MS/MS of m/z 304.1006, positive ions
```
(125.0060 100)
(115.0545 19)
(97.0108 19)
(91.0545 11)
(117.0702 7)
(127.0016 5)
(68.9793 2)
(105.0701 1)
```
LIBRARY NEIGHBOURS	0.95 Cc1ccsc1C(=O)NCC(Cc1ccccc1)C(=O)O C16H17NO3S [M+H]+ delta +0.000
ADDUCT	[M+H]+
CANDIDATE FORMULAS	C6H13ClF3N9 (-0.4 ppm), C16H17NO3S (+1.3 ppm), C12H17NO8 (-6.9 ppm), C16H14FNO4 (+8.7 ppm); 46 CHNOPSFCl formulas within 10 ppm
FORMULA	C16H17NO3S
DIAGNOSTIC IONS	91.0545 = benzyl/tropylium
SMILES	Cc1ccc(C(=O)NCC(Cc2ccccc2)C(=O)O)s1
INSTRUMENT	Bruker timsTOF Pro 2
COLLISION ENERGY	60 eV
CCS	165.8
